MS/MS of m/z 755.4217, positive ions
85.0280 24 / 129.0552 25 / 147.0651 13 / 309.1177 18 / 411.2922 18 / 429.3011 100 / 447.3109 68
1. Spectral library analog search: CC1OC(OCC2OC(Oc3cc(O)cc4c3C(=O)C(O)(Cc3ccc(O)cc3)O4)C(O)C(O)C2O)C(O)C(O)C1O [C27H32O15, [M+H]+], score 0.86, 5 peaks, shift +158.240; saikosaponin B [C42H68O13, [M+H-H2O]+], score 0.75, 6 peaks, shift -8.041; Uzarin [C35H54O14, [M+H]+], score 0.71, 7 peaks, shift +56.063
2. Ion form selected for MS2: [M+H]+
3. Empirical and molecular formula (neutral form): C39H62O14
4. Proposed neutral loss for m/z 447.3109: C12H20O9
5. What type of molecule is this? Lipids and lipid-like molecules > Steroids and steroid derivatives
6. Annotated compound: 25(R)-3
7. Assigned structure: C1CC2(OCC1C)OC1CC3C4CC(=O)C5CC(OC6OC(CO)C(O)C(O)C6OC6OC(C)C(O)C(O)C6O)CCC5(C)C4CCC3(C)C1(O)C2C
8. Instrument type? Orbitrap ID-X
9. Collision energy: NCE 15/20/60 merged
